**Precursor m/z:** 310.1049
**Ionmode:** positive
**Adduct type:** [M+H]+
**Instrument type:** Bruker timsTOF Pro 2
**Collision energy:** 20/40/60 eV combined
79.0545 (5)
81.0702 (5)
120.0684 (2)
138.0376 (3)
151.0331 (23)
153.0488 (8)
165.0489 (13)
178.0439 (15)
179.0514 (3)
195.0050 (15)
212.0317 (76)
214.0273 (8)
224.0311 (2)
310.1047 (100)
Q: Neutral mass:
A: 309.0970
Q: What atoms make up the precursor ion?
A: C14H20N3OS2+
Q: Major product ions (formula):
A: 212.0317 C8H10N3S2+, 195.0050 C8H7N2S2+, 178.0439 C8H8N3S+, 165.0489 C8H9N2S+, 81.0702 C6H9+
Q: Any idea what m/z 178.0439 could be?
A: C8H8N3S+
Q: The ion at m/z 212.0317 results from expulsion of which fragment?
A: C6H10O
Q: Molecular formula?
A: C14H19N3OS2
Q: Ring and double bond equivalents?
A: 7
Q: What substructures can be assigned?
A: thioether; thiophene; pyrimidine
Q: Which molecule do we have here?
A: 5,6-dimethyl-2-{[(oxan-2-yl)methyl]sulfanyl}thieno[2,3-d]pyrimidin-4-amine
Q: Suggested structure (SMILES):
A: Cc1sc2nc(SCC3CCCCO3)nc(N)c2c1C
